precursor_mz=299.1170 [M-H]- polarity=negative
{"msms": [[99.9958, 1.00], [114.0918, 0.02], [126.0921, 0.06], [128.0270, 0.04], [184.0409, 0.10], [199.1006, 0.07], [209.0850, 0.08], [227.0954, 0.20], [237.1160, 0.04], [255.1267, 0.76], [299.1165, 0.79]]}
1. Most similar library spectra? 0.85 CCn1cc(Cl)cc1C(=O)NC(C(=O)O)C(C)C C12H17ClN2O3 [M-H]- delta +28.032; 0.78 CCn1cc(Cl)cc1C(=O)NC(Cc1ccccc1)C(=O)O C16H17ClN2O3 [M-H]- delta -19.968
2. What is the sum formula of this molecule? C14H21ClN2O3
3. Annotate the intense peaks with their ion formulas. 255.1267 C13H20ClN2O-, 227.0954 C11H16ClN2O-, 99.9958 C4H3ClN-
4. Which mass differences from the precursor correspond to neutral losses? CO2 (carbon dioxide) to 255.1267
5. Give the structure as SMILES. CCn1cc(Cl)cc1C(=O)N(CC(=O)O)CC(C)(C)C
6. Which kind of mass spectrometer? Bruker timsTOF Pro 2
7. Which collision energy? stepped 20/40/60 eV
8. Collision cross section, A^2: 173.3
